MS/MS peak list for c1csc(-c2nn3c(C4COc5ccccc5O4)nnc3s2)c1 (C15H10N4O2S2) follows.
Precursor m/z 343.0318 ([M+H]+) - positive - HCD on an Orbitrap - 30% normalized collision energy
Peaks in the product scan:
121.028 (9) [C7H5O2+]; 123.001 (11); 162.055 (3); 208.995 (9) [C7H5N4S2+]; 223.011 (7) [C8H7N4S2+]; 235.011 (100) [C9H7N4S2+]; 343.031 (25) [C15H11N4O2S2+]
